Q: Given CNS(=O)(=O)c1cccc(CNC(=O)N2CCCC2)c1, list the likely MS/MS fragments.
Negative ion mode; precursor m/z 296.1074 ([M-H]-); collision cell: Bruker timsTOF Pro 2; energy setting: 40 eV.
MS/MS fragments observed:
232.143 (2) 225.035 (47) 197.042 (7) 197.037 (34) 170.029 (48)
161.073 (4) 141.000 (2) 133.077 (19) 132.044 (4) 131.039 (5)
107.053 (3) 106.064 (4) 93.997 (100) 93.033 (3) 92.025 (2)
64.970 (6) 63.963 (5)
